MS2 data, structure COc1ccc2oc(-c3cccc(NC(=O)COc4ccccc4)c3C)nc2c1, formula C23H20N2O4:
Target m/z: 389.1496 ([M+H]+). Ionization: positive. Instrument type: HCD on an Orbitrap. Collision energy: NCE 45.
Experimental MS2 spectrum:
281.092 100 <C16H13N2O3+>
295.108 86 <C17H15N2O3+>
107.049 79 <C7H7O+>
267.113 49 <C16H15N2O2+>
79.054 33 <C6H7+>
254.105 33 <C15H14N2O2+>
279.113 24 <C17H15N2O2+>
255.113 19 <C15H15N2O2+>
95.049 15 <C6H7O+>
389.149 15 <C23H21N2O4+>
280.084 13 <C16H12N2O3+>
253.098 11 <C15H13N2O2+>
105.044 6
252.089 5 <C15H12N2O2+>
268.121 4 <C16H16N2O2+>
296.116 3 <C17H16N2O3+>
237.102 3 <C15H13N2O+>
